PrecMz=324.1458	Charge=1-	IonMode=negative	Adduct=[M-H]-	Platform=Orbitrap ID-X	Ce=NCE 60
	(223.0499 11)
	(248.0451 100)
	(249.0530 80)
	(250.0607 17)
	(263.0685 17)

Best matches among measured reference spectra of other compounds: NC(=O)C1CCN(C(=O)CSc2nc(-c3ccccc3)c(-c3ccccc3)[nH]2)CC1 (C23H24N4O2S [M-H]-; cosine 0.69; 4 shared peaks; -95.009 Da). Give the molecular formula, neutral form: C17H19N5O2. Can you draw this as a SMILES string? NCCNc1ccc(NCCN)c2c1C(=O)c1ccncc1C2=O. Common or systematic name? Pixantrone.
